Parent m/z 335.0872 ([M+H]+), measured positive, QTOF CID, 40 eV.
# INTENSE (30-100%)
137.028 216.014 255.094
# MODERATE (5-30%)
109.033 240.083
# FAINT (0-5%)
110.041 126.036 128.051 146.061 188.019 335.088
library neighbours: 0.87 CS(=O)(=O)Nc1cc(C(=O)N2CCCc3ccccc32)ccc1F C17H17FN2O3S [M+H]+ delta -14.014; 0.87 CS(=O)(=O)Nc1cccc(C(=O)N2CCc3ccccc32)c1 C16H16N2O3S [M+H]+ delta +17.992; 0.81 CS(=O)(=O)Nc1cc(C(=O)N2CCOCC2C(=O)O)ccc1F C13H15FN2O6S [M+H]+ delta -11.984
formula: C16H15FN2O3S
precursor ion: C16H16FN2O3S+
fragments: 255.094 C15H12FN2O+, 216.014 C8H7FNO3S+, 188.019 C7H7FNO2S+
smiles: CS(=O)(=O)Nc1cc(C(=O)N2CCc3ccccc32)ccc1F
